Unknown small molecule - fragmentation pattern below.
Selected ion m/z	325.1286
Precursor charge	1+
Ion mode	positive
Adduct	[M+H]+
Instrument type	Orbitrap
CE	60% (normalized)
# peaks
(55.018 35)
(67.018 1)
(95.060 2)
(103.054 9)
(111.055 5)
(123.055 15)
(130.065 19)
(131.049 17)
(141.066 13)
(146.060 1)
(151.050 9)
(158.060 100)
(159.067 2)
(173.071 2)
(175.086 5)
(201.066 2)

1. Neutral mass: 324.1222
2. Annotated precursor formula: C17H17N4O3+
3. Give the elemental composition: C17H16N4O3
4. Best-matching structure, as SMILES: Cc1cc(=O)n(CC(=O)NCc2ccc(-c3ccoc3)nc2)cn1
